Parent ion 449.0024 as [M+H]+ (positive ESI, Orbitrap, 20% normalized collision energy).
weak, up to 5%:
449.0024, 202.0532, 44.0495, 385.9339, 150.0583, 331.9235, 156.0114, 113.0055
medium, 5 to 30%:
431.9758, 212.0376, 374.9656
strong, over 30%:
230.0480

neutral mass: 447.9954
precursor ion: C15H18IN2O4S+
fragments: 431.9758 C15H15INO4S+; 230.0480 C9H12NO4S+; 212.0376 C9H10NO3S+
neutral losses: H3N (ammonia) to 431.9758
formula: C15H17IN2O4S
rdbe: 8
groups: ester, imide, primary amine, thioether, benzene ring
smiles: CCOC(=O)C(N)CSC1CC(=O)N(c2ccc(I)cc2)C1=O
